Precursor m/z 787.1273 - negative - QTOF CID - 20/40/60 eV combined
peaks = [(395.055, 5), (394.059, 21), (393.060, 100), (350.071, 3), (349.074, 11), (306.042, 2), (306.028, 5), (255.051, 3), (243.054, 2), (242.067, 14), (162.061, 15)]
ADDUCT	[2M-H]-
NEUTRAL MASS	394.0669
FORMULA	C14H19FN2O6S2
FRAGMENTS	162.061 C6H12NO2S-
RDBE	6
SMILES	CN(C)S(=O)(=O)C1CCCN(S(=O)(=O)c2cc(F)cc(C(=O)O)c2)C1
